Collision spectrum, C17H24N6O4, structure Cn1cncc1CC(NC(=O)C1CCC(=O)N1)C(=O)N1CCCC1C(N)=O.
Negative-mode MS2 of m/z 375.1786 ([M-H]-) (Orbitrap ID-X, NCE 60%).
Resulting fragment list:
> 41.9981 <91>
> 44.9978 <20>
> 67.0299 <16>
> 82.0294 <24>
> 109.0404 <100>
> 113.0716 <59>
> 123.0320 <19>
> 127.0509 <57>
> 162.0667 <14>
> 166.0380 <61>
> 178.0618 <84>
> 218.0925 <29>
